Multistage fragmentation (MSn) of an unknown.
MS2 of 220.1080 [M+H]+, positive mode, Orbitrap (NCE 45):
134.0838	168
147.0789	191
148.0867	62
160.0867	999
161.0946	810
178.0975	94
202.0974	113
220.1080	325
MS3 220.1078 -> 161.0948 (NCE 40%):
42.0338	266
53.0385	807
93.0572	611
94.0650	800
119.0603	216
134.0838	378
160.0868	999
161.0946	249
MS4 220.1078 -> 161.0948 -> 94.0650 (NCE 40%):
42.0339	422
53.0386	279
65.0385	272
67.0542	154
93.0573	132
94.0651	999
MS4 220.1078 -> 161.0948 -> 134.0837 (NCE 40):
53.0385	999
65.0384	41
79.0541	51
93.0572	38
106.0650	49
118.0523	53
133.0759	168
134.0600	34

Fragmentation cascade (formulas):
C11H14N3O2+ -(C2H3O2)-> C9H11N3+ -(CHN)-> C8H10N2+
- MolecularFormula: C11H13N3O2
- Structure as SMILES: n1ccc2nc(C)c(CCC(=O)O)c(C)n12
